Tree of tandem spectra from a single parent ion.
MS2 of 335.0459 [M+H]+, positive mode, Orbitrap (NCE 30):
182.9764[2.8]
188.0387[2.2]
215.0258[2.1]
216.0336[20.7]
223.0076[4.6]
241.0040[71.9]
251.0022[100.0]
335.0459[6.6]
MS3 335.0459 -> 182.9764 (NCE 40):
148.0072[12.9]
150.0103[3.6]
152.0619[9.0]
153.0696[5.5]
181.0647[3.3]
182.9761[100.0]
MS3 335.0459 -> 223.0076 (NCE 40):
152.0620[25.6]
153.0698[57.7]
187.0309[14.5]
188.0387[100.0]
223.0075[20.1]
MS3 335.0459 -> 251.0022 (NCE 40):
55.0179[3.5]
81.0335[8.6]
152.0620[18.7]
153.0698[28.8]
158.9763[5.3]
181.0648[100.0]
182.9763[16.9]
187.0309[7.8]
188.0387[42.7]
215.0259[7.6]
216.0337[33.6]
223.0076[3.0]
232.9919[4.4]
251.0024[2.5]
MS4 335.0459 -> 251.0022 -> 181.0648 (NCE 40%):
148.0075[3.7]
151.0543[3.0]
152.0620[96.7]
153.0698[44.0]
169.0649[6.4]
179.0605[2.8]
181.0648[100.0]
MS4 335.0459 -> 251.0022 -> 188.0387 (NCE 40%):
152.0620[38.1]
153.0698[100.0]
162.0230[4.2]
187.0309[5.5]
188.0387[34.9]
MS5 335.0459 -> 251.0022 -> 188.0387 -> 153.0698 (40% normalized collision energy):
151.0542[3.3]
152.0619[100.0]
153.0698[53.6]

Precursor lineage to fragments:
C15H13Cl2N4O+ -(C6H8N4O)-> C9H5Cl2+
C15H13Cl2N4O+ -(C3H4N4O)-> C12H9Cl2+
C15H13Cl2N4O+ -(C2H4N4)-> C13H9Cl2O+ -(Cl2)-> C13H9O+
C15H13Cl2N4O+ -(C2H4N4)-> C13H9Cl2O+ -(CClO)-> C12H9Cl+ -(Cl)-> C12H9+
Question: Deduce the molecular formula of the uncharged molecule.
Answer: C15H12Cl2N4O
Question: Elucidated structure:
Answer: Clc1ccc(C2CC(c3ccco3)n3ncnc3N2)cc1Cl
